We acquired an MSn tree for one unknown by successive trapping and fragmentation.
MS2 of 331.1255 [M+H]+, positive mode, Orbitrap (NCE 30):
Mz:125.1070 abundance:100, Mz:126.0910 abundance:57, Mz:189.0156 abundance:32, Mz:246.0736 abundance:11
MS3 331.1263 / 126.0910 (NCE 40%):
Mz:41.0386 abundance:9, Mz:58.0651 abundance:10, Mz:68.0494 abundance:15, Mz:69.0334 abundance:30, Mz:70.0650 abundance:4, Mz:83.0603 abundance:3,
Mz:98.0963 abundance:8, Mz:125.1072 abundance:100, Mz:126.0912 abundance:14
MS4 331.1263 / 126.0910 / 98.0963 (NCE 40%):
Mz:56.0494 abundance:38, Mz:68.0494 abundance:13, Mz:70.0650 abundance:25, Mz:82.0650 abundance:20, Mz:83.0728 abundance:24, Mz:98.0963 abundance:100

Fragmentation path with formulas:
C15H18F3N2O3+, minus C8H6F3NO2 gives C7H12NO+, minus CO gives C6H12N+
Formula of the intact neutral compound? C15H17F3N2O3
Structure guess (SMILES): CC(CN1CCCC1=O)NC(=O)c1ccc(OC(F)(F)F)cc1
